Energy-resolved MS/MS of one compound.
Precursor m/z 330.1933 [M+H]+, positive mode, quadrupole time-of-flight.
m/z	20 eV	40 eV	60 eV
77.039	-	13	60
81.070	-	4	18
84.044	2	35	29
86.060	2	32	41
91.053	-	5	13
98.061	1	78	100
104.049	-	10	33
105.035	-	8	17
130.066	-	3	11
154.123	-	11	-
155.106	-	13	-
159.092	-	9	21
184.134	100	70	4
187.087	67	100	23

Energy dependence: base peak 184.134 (C10H18NO2+) at low CE -> 98.061 (C5H8NO+) at high CE.
Fragments: 184.134 C10H18NO2+, 155.106 C9H15O2+, 154.123 C9H16NO+, 130.066 C9H8N+, 105.035 C7H5O+, 104.049 C7H6N+, 98.061 C5H8NO+, 86.060 C4H8NO+
Formula: C17H23N5O2
Smiles: CC(C)(O)C1CN(C(=O)CCCn2nnc(-c3ccccc3)n2)C1
